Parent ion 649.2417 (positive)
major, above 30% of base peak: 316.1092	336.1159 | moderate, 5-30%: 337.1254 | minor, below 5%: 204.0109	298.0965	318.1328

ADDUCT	[2M+Na]+
FORMULA	C14H20FN3O2S
INSTRUMENT	Bruker timsTOF Pro 2
COLLISION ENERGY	stepped 20/40/60 eV
CCS	229.5
